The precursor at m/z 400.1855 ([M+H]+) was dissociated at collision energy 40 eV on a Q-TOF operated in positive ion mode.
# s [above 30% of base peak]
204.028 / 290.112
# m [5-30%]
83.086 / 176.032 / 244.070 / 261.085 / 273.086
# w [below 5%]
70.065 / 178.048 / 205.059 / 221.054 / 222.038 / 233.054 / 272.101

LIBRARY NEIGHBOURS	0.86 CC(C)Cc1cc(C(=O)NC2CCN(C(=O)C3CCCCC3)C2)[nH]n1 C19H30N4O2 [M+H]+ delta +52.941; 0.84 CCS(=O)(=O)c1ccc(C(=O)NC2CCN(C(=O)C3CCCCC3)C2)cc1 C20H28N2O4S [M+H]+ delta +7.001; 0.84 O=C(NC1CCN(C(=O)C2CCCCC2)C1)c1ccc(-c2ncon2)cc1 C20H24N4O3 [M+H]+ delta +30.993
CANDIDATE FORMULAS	C16H26ClN7O3 (-0.9 ppm), C9H25F4N9O2S (-1.5 ppm), C19H24F3N3O3 (+3.1 ppm), C20H31FNO2PS (-3.7 ppm), C24H27ClFNO (+4.3 ppm); 91 CHNOPSFCl formulas within 10 ppm
FORMULA	C19H24F3N3O3
PRECURSOR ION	C19H25F3N3O3+
FRAGMENTS	290.112 C12H15F3N3O2+, 273.086 C12H12F3N2O2+, 261.085 C11H12F3N2O2+, 244.070 C10H9F3N3O+, 204.028 C8H5F3NO2+, 176.032 C7H5F3NO+, 83.086 C6H11+, 70.065 C4H8N+
RDBE	8
SMILES	O=C(NC1CCN(C(=O)C2CCCCC2)C1)c1ncccc1OCC(F)(F)F
